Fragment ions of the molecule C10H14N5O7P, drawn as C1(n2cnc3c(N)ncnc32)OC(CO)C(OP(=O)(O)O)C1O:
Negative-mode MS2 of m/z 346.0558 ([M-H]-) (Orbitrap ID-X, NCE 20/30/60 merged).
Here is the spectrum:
mz[211.001]=1.00 <C5H8O7P->|mz[78.959]=0.87 <O3P->|mz[134.047]=0.44 <C5H4N5->|mz[346.055]=0.39 <C10H13N5O7P->|mz[96.969]=0.20 <H2O4P->|mz[120.969]=0.03 <C2H2O4P->|mz[107.036]=0.02
